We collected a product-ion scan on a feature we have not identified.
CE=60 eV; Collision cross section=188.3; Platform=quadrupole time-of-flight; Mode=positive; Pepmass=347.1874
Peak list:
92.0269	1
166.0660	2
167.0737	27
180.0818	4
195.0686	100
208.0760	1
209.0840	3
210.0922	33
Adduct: [M+H]+. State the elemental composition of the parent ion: C21H23N4O+. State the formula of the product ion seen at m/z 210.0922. C14H12NO+. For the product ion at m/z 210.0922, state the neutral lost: C7H11N3. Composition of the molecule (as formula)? C21H22N4O. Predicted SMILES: CN(c1ccccc1)c1ccccc1C(=O)NC1CCc2[nH]ncc2C1.
